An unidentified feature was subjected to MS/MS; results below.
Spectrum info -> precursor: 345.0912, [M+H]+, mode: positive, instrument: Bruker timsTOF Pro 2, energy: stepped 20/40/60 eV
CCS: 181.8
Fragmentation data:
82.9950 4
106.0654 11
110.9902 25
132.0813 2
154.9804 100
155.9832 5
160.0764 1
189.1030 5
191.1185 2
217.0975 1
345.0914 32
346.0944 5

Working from [M+H]+: M = 345.0912 - 1.0073 = 344.0839 Da.
Formula: C17H16N2O4S, +2.5 ppm, RDBE 11 (one of 103 candidates at 10 ppm).
Given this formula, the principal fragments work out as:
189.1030 C11H13N2O+, loss of C6H4O3S
154.9804 C6H3O3S+, loss of C11H14N2O
110.9902 C5H3OS+, loss of C12H14N2O3
106.0654 C7H8N+, loss of C10H9NO4S
82.9950 C4H3S+, loss of C13H14N2O4
Fragment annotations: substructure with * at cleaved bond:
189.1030 *N(C)C1CCN(c2ccccc2)C1=O
154.9804 *C(=O)c1ccc(C(=O)O)s1
106.0654 *CN(*)c1ccccc1
82.9950 *c1ccc(*)s1
It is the C17H16N2O4S compound drawn as C(=O)(O)c1ccc(C(=O)N(C)C2CCN(c3ccccc3)C2=O)s1.
